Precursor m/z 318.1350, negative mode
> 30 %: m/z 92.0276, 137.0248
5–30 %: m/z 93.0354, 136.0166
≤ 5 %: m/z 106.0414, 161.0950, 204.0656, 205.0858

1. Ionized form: [M-H]-
2. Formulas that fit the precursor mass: C17H21NO5 (+1.0 ppm), C8H20F3N7OS (+6.5 ppm), C16H22N3O2P (-8.4 ppm), C14H25NO5S (-9.6 ppm); 37 CHNOPSFCl formulas within 10 ppm
3. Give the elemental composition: C17H21NO5
4. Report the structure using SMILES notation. CC(C)=CCOc1cccc(C(=O)N2CCOCC2C(=O)O)c1
5. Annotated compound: 4-{3-[(3-methylbut-2-en-1-yl)oxy]benzoyl}morpholine-3-carboxylic acid
6. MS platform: Bruker timsTOF Pro 2
7. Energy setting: 40 eV
8. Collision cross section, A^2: 176.1
